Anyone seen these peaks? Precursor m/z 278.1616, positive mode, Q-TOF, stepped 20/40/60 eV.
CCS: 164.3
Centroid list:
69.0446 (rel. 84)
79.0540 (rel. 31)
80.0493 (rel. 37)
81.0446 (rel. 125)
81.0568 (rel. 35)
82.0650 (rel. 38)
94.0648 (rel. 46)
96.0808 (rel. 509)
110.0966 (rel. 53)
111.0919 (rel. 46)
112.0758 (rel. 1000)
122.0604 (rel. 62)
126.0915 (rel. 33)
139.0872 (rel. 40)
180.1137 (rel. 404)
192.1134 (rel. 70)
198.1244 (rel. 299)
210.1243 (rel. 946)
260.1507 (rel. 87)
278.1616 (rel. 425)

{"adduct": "[M+H]+", "neutral_mass": "277.1539", "fragments": "210.1243 C10H16N3O2+, 198.1244 C9H16N3O2+, 180.1137 C9H14N3O+, 112.0758 C6H10NO+, 96.0808 C6H10N+", "formula": "C13H19N5O2", "rdbe": "7", "smiles": "Cc1noc(CC2(O)CCCN(Cc3ncc[nH]3)C2)n1"}
